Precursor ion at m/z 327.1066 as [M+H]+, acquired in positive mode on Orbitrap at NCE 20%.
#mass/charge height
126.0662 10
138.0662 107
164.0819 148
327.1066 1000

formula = C14H13F3N4O2
fragments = 164.0819 C8H10N3O+, 138.0662 C6H8N3O+
smiles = Cn1ccnc(N2CC(Oc3ccnc(C(F)(F)F)c3)C2)c1=O
